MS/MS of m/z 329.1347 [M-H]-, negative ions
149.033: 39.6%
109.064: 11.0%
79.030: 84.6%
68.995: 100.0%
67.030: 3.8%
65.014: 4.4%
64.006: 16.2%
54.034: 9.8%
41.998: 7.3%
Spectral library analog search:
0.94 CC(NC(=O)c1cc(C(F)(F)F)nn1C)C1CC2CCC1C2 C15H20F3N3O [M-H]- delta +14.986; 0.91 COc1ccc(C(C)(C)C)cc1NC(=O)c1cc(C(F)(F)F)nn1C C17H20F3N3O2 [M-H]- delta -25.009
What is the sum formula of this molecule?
C13H17F3N6O
Proposed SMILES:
CCc1nn(C)cc1NC(=O)NCc1cc(C(F)(F)F)nn1C
MS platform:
Orbitrap ID-X
Energy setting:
60% (normalized)
